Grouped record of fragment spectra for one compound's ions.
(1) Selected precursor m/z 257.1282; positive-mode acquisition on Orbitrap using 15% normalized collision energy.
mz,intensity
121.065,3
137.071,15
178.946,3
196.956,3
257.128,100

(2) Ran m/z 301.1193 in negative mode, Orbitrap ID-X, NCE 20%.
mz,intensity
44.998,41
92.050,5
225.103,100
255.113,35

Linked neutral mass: 256.1209 from 257.1282 as [M+H]+, 256.1211 from 301.1193 as [M+HCOO]-
1. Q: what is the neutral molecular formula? C15H16N2O2
2. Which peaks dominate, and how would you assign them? from the [M+HCOO]- precursor, 255.113 C15H15N2O2-; 225.103 C14H13N2O-; 92.050 C6H6N-
3. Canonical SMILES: O=C(Cc1cccnc1)NC(CO)c1ccccc1
